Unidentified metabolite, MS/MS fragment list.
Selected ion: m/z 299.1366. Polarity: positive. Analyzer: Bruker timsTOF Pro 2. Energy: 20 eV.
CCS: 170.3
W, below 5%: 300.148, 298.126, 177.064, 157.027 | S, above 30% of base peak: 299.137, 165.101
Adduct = [M+Na]+
Neutral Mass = 276.1474
Fragments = 165.101 C7H14N2NaO+
Formula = C15H20N2O3
Rdbe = 7
Groups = amide, lactam, phenol, benzene ring
Smiles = Cc1ccc(O)c(C(=O)N(C)C2CCCCNC2=O)c1
